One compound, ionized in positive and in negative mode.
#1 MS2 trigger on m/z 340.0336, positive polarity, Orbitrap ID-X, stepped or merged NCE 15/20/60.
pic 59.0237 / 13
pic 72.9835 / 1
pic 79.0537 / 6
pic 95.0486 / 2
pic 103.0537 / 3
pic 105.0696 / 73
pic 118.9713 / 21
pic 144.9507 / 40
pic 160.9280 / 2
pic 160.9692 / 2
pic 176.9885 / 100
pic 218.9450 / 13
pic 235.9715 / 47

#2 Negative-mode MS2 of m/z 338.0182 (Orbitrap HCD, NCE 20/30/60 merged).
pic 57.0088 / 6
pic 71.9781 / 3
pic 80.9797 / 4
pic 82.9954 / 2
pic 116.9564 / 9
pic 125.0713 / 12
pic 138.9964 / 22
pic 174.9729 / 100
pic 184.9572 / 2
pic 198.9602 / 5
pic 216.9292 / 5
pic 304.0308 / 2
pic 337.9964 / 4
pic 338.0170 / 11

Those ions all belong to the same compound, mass 339.0263 from 340.0336 as [M+H]+; 339.0255 from 338.0182 as [M-H]-.
1. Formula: C14H14ClN3OS2
2. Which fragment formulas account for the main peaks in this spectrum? from the [M-H]- precursor, 216.9292 C6H2ClN2OS2-, 174.9729 C5H4ClN2OS-, 116.9564 C4H2ClS-, 80.9797 C4HS-, 57.0088 CHN2O-
3. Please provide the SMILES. CC(NC(=S)NNC(=O)c1ccc(Cl)s1)c1ccccc1
